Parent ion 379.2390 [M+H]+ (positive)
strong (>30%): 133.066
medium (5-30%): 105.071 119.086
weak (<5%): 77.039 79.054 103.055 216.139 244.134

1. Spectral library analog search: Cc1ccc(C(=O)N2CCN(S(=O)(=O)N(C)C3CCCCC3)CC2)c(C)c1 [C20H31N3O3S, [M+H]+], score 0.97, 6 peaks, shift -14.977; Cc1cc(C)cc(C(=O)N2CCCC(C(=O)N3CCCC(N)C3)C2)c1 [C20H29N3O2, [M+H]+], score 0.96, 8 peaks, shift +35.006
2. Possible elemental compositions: C24H30N2O2 (+2.6 ppm), C18H32F2N2O4 (-3.4 ppm), C18H35ClN2O4 (+8.4 ppm); 35 CHNOPSFCl formulas within 10 ppm
3. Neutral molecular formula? C24H30N2O2
4. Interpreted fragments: 133.066 C9H9O+, 119.086 C9H11+, 105.071 C8H9+
5. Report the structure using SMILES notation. Cc1cc(C)cc(C(=O)N2CCCC(C(=O)NCCc3ccccc3C)C2)c1
6. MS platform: Bruker timsTOF Pro 2
7. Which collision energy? 40 eV
8. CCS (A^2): 195.6
